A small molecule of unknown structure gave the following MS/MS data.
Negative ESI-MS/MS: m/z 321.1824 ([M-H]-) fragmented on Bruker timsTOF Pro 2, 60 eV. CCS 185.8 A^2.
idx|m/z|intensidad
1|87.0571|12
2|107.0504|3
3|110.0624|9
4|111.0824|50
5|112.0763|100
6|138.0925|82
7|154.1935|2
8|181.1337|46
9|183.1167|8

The [M-H]- assignment implies a neutral mass of 321.1824 + 1.0073 = 322.1897 Da.
Filtering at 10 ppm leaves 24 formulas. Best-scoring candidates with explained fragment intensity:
C10H26N8O2S -0.8 ppm, 99%
C17H26N2O4 +1.3 ppm, 99%
C11H27N6O3P +4.5 ppm, 99%
C10H23FN8O3 +6.1 ppm, 99%
C17H26N2O4 and C10H26N8O2S tie on the fragments. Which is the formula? C17H26N2O4 (+1.3 ppm, RDBE 6).
Annotated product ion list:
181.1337 C10H17N2O-, loss of C7H8O3
138.0925 C8H12NO-, loss of C9H13NO3
112.0763 C6H10NO-, loss of C11H15NO3
111.0824 C7H11O-, loss of C10H14N2O3
87.0571 C3H7N2O-, loss of C14H18O3
The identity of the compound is CC(NC(=O)C1CCCC1)C(=O)N1CCC2(CC1)CC2C(=O)O, formula C17H26N2O4.
Alternative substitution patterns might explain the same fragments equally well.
